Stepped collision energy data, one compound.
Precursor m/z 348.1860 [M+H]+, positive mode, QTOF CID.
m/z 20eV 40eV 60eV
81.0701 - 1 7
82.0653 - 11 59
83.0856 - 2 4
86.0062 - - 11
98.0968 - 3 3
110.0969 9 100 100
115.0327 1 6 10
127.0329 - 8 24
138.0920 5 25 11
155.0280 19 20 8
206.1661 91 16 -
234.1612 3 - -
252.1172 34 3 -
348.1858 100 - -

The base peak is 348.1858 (C17H26N5OS+) when the collision energy is low and 110.0969 (C7H12N+) when it is high.
Q: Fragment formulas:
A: 252.1172 C12H18N3OS+, 206.1661 C12H20N3+, 155.0280 C6H7N2OS+, 138.0920 C8H12NO+, 127.0329 C5H7N2S+, 115.0327 C4H7N2S+, 110.0969 C7H12N+, 86.0062 C3H4NS+
Q: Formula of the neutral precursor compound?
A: C17H25N5OS
Q: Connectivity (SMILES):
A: C1(Cn2nc(C)cc2C)CCCCN1CC(=O)N(C)c1nccs1
